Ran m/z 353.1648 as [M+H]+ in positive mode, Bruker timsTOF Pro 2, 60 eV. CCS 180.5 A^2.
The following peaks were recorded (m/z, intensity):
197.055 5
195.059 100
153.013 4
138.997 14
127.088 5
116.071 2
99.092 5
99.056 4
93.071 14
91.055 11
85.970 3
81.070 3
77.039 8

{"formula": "C16H24N4O3S", "rdbe": "7", "smiles": "COC(=O)N1CCCN(C(=O)Nc2nc3c(s2)CCCCC3)CC1"}
